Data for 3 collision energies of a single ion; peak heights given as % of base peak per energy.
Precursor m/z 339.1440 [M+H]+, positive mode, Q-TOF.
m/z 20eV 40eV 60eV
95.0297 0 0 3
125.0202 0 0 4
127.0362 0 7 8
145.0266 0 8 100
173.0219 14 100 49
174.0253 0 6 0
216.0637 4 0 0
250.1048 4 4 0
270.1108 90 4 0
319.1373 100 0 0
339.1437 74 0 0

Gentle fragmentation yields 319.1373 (C16H17F2N4O+) as the main ion, while stronger fragmentation makes 145.0266 (C7H4F3+) the main ion.
1. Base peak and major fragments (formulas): 319.1373 C16H17F2N4O+; 270.1108 C14H15F3NO+; 173.0219 C8H4F3O+; 145.0266 C7H4F3+
2. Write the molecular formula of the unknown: C16H17F3N4O
3. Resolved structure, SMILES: O=C(c1ccc(C(F)F)c(F)c1)N1CCCC(Cn2cncn2)C1
